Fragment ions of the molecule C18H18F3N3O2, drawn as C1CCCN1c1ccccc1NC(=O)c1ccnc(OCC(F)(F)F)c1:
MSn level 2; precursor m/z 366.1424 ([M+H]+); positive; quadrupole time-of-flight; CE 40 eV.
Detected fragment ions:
157.0768|100% 158.0842|89%(C10H10N2+) 348.1334|82%(C18H17F3N3O+) 162.1156|45%(C10H14N2+) 204.0278|45%(C8H5F3NO2+) 161.1079|27%(C10H13N2+) 176.0327|23%(C7H5F3NO+) 119.0608|18%(C7H7N2+) 306.0863|16%(C15H11F3N3O+) 132.0692|14%
320.1021|13%(C16H13F3N3O+) 169.0770|9% 130.0657|8% 366.1446|7%(C18H19F3N3O2+) 171.0922|6%(C11H11N2+) 134.0844|5%(C8H10N2+) 265.1214|5% 131.0662|5% 149.0212|4% 191.0558|4%
Collision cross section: 187.9
